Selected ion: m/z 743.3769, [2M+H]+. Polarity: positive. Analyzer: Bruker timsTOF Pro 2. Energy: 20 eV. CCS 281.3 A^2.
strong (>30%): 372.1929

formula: C20H25N3O4
fragments: 372.1929 C20H26N3O4+
rdbe: 10
